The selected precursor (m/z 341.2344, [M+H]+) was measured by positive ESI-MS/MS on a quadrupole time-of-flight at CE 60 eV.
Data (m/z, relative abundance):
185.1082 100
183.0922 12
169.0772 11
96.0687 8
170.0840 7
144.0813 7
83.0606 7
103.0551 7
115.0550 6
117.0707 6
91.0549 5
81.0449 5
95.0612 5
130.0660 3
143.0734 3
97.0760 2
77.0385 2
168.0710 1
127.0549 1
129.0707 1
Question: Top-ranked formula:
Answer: C20H28N4O
Question: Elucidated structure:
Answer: Cn1ccnc1CC(NC(=O)N1CC(C)(C)C1(C)C)c1ccccc1
Question: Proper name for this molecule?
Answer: 2,2,3,3-tetramethyl-N-[2-(1-methyl-1H-imidazol-2-yl)-1-phenylethyl]azetidine-1-carboxamide
